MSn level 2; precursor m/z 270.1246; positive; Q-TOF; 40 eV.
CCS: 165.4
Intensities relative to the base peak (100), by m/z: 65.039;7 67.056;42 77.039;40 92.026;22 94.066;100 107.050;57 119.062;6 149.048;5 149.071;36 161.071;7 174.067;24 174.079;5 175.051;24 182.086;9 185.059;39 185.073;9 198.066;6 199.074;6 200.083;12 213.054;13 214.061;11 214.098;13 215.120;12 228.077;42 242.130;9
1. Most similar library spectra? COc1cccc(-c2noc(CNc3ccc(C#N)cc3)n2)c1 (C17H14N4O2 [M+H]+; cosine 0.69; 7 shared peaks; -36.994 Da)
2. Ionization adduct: [M+H]+
3. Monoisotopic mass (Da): 269.1164
4. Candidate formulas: C15H15N3O2 (+3.3 ppm), C10H16ClN7 (+6.5 ppm), C11H21ClFNO3 (-7.7 ppm); 18 CHNOPSFCl formulas within 10 ppm
5. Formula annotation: C15H15N3O2
6. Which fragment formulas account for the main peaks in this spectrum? 228.077 C12H10N3O2+; 107.050 C7H7O+; 94.066 C6H8N+; 77.039 C6H5+; 67.056 C5H7+
7. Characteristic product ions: 77.039 = phenyl
8. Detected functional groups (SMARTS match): methoxy; nitrile; benzene ring
9. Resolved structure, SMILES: C1CCC(C#N)(c2nc(-c3cccc(OC)c3)no2)C1
10. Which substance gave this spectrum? 1-[3-(3-methoxyphenyl)-1,2,4-oxadiazol-5-yl]cyclopentane-1-carbonitrile
